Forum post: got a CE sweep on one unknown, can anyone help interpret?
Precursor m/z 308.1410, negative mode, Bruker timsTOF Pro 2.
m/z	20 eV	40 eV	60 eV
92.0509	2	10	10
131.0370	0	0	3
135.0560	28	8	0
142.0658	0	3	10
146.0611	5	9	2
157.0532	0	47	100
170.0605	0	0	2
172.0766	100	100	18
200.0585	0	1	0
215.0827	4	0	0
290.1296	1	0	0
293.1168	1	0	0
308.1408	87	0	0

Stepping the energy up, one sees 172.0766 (C11H10NO-) lose its lead to 157.0532 (C10H7NO-).
Q: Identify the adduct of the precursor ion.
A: [M-H]-
Q: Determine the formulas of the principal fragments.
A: 172.0766 C11H10NO-; 157.0532 C10H7NO-; 142.0658 C10H8N-; 135.0560 C7H7N2O-; 92.0509 C6H6N-
Q: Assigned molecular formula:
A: C18H19N3O2
Q: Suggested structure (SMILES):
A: N1(C)C(=O)Cc2cc(C(C)NC(=O)c3ccc(C)nc3)ccc21
